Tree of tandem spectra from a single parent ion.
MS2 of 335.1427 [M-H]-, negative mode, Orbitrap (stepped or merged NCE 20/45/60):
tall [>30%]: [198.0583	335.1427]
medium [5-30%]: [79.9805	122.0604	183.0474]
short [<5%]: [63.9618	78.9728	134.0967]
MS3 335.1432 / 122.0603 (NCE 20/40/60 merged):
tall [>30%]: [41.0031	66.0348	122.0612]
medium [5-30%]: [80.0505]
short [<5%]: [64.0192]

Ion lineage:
C17H23N2O3S-, minus C10H15NO2S gives C7H8NO-
Q: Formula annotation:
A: C17H24N2O3S
Q: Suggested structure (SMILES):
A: c1cc(C(O)CCNS(=O)(=O)c2cc(C)c(C)cc2C)n(C)c1
